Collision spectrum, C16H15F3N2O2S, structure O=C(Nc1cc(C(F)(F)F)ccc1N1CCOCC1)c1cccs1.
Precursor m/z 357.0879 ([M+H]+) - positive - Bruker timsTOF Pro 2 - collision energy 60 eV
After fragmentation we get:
mass/charge	RA	Ion
112.9861	4
110.9902	100	C5H3OS+
82.9948	9	C4H3S+
Collision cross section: 176.7
